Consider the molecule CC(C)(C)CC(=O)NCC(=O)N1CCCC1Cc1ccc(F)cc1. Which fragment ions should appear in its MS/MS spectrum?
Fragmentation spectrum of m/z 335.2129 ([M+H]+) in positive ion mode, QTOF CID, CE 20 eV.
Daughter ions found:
180.119		100
237.141		48
335.214		11
156.103		7
317.203		3
